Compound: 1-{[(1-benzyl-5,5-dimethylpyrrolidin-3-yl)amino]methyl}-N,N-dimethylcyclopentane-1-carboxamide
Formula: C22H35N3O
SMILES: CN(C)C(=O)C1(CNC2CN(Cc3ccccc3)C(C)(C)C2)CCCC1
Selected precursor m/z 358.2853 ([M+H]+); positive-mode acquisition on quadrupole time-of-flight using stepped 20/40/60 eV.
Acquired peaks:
mz,intensity,formula
91.055,45,C7H7+
120.081,4,C8H10N+
132.082,4,C9H10N+
141.115,4,C8H15NO+
142.123,4,C8H16NO+
154.124,4,C9H16NO+
161.108,32,C10H13N2+
166.111,5,C9H14N2O+
186.129,2,C13H16N+
188.145,7,C13H18N+
211.169,8,C11H21N3O+
217.171,12,C14H21N2+
257.166,9,C16H21N2O+
302.223,17,C18H28N3O+
313.228,21,C20H29N2O+
358.286,100,C22H36N3O+
Ion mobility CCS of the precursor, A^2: 185.0
